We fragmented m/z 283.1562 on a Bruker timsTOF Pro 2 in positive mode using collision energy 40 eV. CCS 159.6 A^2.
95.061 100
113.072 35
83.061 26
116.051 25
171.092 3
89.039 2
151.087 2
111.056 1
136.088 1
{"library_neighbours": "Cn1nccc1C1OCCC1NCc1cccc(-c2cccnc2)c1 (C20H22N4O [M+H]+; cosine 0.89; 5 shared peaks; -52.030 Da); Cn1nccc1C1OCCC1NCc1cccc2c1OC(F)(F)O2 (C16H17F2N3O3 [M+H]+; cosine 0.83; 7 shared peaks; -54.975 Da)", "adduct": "[M+H]+", "formula": "C16H18N4O", "groups": "secondary amine, nitrile, benzene ring, pyrazole", "smiles": "Cn1nccc1C1OCCC1NCc1cccc(C#N)c1"}
